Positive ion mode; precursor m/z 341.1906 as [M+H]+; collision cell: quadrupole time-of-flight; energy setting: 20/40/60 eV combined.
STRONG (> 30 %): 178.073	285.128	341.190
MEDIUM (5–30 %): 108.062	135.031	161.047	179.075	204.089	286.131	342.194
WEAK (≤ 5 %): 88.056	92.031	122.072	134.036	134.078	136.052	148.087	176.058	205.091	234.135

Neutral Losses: C4H8 (butene) to 285.128
Formula: C15H22F2N6O
Groups: tertiary amine; aniline nitrogen; piperazine; pyrazole; pyrimidine
Smiles: CC(C)(C)n1ncc2c(=O)[nH]c(N3CCN(CC(F)F)CC3)nc21
Name: 1-tert-butyl-6-[4-(2,2-difluoroethyl)piperazin-1-yl]-1H,4H,5H-pyrazolo[3,4-d]pyrimidin-4-one
